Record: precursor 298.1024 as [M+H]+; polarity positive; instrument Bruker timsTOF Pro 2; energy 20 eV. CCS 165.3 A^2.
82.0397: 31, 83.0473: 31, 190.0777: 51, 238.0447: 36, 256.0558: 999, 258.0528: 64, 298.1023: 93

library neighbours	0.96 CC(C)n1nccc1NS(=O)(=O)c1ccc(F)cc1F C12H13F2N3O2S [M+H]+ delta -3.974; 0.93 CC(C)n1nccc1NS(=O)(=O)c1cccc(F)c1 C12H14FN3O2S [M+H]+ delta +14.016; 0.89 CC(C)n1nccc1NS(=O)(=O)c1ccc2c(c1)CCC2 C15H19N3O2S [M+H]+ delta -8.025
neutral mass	297.0947
candidate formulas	C13H16FN3O2S (+1.3 ppm), C13H13F2N3O3 (+8.8 ppm), C6H16F4N5O2P (-8.9 ppm), C11H15F4N3S (+9.6 ppm); 34 CHNOPSFCl formulas within 10 ppm
formula	C13H16FN3O2S
fragments	256.0558 C10H11FN3O2S+; 238.0447 C10H9FN3OS+; 82.0397 C3H4N3+
neutral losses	C3H6 (propene) to 256.0558
groups	sulfonamide; benzene ring; pyrazole; aryl fluoride
name	2-fluoro-5-methyl-N-[1-(propan-2-yl)-1H-pyrazol-5-yl]benzene-1-sulfonamide
smiles	Cc1ccc(F)c(S(=O)(=O)Nc2ccnn2C(C)C)c1
